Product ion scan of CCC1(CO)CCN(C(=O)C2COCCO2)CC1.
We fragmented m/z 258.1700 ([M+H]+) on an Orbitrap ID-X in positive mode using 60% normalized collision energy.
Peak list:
87.044;100 [C4H7O2+] | 55.054;27 [C4H7+] | 84.080;23 [C5H10N+] | 144.138;21 [C8H18NO+] | 126.127;19 [C8H16N+] | 59.049;16 [C3H7O+] | 43.018;14 [C2H3O+] | 67.054;12 [C5H7+] |
56.049;11 [C3H6N+] | 70.065;10 [C4H8N+] | 41.038;9 [C3H5+] | 44.049;7 [C2H6N+] | 42.034;5 [C2H4N+] | 69.070;5 [C5H9+] | 69.033;4 [C4H5O+] | 98.096;4 [C6H12N+] |
97.101;4 [C7H13+] | 81.070;4 [C6H9+] | 57.070;3 [C4H9+] | 109.101;2 [C8H13+]
